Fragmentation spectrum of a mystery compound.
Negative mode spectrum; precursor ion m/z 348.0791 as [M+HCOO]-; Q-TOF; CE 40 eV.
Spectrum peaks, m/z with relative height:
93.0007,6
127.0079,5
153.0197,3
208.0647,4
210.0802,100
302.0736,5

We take [M+HCOO]-, so the intact neutral weighs 348.0791 - 44.9982 = 303.0809 Da.
Of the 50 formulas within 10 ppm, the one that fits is C12H18ClN3O2S (+0.2 ppm, RDBE 5).
Interpretation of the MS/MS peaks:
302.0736 C12H17ClN3O2S-, loss of formic acid from the adduct (CH2O2)
210.0802 C10H13ClN3-, loss of C3H6O4S
208.0647 C10H11ClN3-, loss of C3H8O4S
93.0007 C2H5O2S-, loss of C11H14ClN3O2
Pretty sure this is CCS(=O)(=O)N1CCC(Nc2ccc(Cl)cn2)CC1 - formula checks out as C12H18ClN3O2S.
